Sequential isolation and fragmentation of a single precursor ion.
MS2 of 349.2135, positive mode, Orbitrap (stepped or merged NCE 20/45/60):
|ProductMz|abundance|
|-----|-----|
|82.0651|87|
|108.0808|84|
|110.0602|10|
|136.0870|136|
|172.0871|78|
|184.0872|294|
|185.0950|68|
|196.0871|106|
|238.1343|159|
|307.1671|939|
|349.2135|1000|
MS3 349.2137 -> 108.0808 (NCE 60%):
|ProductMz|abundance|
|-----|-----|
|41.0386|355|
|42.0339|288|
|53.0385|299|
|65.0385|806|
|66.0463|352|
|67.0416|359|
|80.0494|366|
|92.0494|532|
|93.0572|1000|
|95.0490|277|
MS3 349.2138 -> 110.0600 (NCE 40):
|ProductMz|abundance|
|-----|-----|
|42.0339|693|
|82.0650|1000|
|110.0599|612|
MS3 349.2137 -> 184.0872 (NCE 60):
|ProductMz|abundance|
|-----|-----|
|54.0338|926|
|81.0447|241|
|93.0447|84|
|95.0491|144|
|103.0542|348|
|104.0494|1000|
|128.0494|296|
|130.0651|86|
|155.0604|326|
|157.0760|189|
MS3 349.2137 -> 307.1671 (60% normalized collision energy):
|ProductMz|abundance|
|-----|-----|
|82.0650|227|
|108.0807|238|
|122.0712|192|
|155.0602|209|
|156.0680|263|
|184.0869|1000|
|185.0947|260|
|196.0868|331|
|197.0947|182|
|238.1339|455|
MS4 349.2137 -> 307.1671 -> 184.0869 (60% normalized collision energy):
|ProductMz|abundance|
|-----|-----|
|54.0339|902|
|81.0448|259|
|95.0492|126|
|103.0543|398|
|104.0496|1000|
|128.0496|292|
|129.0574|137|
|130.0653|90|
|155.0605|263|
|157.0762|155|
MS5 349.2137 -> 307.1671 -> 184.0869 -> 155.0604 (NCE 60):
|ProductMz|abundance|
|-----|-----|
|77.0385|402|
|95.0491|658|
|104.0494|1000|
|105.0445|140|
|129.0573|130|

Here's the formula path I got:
C20H25N6+ -(C9H15N3)-> C11H10N3+
C20H25N6+ -(C3H6)-> C17H19N6+ -(C6H9N3)-> C11H10N3+ -(CH3N)-> C10H7N2+
adduct: [M+H]+
formula: C20H24N6
smiles: CC(C)n1cnnc1C1CCN(c2ccnc(-c3ccccc3)n2)CC1
